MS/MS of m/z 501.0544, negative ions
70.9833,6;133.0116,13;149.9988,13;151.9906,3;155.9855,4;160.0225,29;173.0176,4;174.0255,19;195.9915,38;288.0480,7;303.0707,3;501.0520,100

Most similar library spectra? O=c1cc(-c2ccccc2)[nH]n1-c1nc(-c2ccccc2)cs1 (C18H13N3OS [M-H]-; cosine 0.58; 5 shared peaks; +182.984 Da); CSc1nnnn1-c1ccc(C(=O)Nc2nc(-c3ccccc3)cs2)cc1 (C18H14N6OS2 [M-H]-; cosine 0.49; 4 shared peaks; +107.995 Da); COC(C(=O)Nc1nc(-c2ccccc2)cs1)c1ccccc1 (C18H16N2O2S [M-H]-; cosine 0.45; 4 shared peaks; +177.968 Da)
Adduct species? [M-H]-
Formula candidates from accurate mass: C24H15ClN6O3S (+0.4 ppm), C16H22O16S (-2.3 ppm), C17H17ClF5N4O4P (+4.1 ppm); 304 CHNOPSFCl formulas within 5 ppm
Formula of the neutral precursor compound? C24H15ClN6O3S
Fragmentation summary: 160.0225 C9H6NS-; 155.9855 C6H3ClNO2-
What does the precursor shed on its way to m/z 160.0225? C15H8ClN5O3
Structure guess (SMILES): O=c1c(N=Nc2ccc(Cl)c([N+](=O)[O-])c2)c(-c2ccccc2)[nH]n1-c1nc(-c2ccccc2)cs1
Instrument: Orbitrap ID-X, MSn scans merged into one pseudo-MS2
Which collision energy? NCE 20/40/45/60 merged
